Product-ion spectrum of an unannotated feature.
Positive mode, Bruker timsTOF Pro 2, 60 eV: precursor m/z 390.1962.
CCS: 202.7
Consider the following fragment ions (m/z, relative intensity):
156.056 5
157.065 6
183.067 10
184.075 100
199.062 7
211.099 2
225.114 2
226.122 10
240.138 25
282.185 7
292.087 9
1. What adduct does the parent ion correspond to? [M+H]+
2. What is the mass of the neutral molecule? 389.1885
3. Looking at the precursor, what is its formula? C19H28N5O2S+
4. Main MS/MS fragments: 292.087 C12H14N5O2S+
5. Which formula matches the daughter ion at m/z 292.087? C12H14N5O2S+
6. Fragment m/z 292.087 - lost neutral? C7H14
7. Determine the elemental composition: C19H27N5O2S
8. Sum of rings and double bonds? 9
9. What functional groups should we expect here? sulfonamide; benzene ring; imidazole; pyrazole
10. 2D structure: CCCCn1c(-c2cnn(C(C)C)c2)nc2cc(S(=O)(=O)N(C)C)ccc21
11. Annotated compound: 1-butyl-N,N-dimethyl-2-[1-(propan-2-yl)-1H-pyrazol-4-yl]-1H-1,3-benzodiazole-5-sulfonamide
